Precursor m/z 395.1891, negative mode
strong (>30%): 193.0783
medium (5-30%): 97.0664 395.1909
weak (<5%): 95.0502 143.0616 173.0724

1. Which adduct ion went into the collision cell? [M-H]-
2. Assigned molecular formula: C22H25FN4O2
3. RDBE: 12
4. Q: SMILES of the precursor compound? O=C(Nc1ccc(F)c(N2CCCC2=O)c1)C1CCCCN1Cc1cccnc1
5. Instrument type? Bruker timsTOF Pro 2
6. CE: 40 eV
7. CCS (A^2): 205.8
